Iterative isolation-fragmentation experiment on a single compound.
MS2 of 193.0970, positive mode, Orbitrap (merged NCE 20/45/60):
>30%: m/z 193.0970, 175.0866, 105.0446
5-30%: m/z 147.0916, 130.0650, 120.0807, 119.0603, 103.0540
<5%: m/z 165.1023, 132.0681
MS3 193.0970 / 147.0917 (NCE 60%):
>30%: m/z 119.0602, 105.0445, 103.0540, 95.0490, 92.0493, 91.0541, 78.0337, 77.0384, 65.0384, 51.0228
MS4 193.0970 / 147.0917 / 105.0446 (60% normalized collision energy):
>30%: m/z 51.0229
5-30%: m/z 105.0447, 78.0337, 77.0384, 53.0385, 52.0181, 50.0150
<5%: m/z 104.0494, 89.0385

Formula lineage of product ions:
C10H13N2O2+, minus CH2O2 gives C9H11N2+, minus C3H6 gives C6H5N2+
Q: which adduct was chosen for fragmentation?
[M+H]+
Molecular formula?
C10H12N2O2
Give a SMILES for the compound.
OC(=O)c1cc2c(nc1N)CCCC2
